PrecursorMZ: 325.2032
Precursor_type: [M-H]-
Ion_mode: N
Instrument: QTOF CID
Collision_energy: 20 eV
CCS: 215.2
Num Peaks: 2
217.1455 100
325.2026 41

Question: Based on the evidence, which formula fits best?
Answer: C19H26N4O
Question: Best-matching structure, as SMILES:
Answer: O=C(C=C1CCCC1)N1CC(c2nc(C3CC3)n[nH]2)C(C2CC2)C1
